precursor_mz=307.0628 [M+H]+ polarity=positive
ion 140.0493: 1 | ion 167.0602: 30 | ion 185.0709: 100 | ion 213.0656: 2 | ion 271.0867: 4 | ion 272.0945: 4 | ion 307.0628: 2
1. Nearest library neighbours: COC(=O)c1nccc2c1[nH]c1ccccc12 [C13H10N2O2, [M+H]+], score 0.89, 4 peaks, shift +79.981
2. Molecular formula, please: C18H11ClN2O
3. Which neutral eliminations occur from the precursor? Cl (a chlorine radical) to 272.0945, ClH (hydrogen chloride) to 271.0867
4. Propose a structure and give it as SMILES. O=C(c1ccccc1Cl)c1nccc2c1[nH]c1ccccc12
5. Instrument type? Orbitrap ID-X
6. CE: NCE 45
